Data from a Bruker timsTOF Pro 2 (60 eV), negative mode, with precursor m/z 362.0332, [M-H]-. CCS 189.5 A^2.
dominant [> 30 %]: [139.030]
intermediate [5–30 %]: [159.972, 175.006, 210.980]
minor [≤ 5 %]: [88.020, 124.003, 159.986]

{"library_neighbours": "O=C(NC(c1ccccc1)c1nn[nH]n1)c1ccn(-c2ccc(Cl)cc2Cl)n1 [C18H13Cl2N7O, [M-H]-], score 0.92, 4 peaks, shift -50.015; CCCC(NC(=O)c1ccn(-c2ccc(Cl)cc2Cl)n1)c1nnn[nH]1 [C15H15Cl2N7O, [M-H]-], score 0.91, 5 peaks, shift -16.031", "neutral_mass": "363.0402", "candidate_formulas": "C14H11Cl2N7O (+0.7 ppm), C11H11ClF5N3O3 (-1.2 ppm), C12H12F3N5OS2 (-8.4 ppm), C13H16ClFN3O2PS (+8.6 ppm); 133 CHNOPSFCl formulas within 10 ppm", "formula": "C14H11Cl2N7O", "smiles": "O=C(NC1(c2nnn[nH]2)CC1)c1ccn(-c2ccc(Cl)cc2Cl)n1", "name": "1-(2,4-dichlorophenyl)-N-[1-(1H-1,2,3,4-tetrazol-5-yl)cyclopropyl]-1H-pyrazole-3-carboxamide"}
